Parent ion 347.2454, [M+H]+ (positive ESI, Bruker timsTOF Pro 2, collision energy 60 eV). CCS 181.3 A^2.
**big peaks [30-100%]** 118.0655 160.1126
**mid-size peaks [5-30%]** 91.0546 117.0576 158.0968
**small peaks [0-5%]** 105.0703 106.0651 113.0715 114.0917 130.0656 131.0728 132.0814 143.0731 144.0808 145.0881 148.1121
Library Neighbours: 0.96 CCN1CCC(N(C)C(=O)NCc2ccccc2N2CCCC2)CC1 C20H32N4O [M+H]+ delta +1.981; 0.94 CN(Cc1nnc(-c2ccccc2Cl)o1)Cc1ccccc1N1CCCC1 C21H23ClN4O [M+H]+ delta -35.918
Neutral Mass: 346.2369
Candidate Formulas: C17H35N2O3P (-1.2 ppm), C19H30N4O2 (+3.6 ppm), C14H31ClN8 (+6.1 ppm), C24H30N2 (-8.0 ppm); 15 CHNOPSFCl formulas within 10 ppm
Formula: C19H30N4O2
Fragments: 160.1126 C11H14N+; 158.0968 C11H12N+; 132.0814 C9H10N+; 130.0656 C9H8N+; 118.0655 C8H8N+; 117.0576 C8H7N+; 114.0917 C6H12NO+; 91.0546 C7H7+
Smiles: CN(CCN1CCOCC1)C(=O)NCc1ccccc1N1CCCC1
